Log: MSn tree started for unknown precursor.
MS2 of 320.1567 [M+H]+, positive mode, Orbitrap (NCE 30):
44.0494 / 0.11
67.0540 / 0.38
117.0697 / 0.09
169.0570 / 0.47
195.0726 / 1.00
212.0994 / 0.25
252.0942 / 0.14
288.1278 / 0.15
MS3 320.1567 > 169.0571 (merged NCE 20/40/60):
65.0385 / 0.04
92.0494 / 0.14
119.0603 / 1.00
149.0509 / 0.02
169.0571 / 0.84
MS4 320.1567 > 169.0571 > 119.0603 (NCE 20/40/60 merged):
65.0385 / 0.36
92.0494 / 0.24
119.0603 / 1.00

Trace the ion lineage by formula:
C17H20F2N3O+ -(C9H13NO)-> C8H7F2N2+ -(CF2)-> C7H7N2+
1. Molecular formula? C17H19F2N3O
2. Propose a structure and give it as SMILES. CC(NC(=O)CC1C=CCC1)c1nc2ccccc2n1C(F)F
